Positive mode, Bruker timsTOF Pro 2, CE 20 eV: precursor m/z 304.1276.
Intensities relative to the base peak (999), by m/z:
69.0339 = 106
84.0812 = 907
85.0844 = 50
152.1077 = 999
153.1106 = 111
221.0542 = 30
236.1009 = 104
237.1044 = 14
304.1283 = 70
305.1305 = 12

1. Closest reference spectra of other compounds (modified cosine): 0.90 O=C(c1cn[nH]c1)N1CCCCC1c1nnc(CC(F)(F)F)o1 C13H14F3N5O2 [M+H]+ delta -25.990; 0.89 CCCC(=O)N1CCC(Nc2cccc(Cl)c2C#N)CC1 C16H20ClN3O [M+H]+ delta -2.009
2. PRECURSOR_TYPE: [M+H]+
3. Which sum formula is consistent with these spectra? C13H16F3N3O2
4. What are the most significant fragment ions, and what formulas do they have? 236.1009 C9H13F3N3O+, 84.0812 C5H10N+, 69.0339 C4H5O+
5. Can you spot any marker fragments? 84.0812 = tetrahydropyridinium (piperidine type)
6. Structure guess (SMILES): C1CC1C(=O)N1CCCCC1c1nnc(CC(F)(F)F)o1
7. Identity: 1-cyclopropanecarbonyl-2-[5-(2,2,2-trifluoroethyl)-1,3,4-oxadiazol-2-yl]piperidine
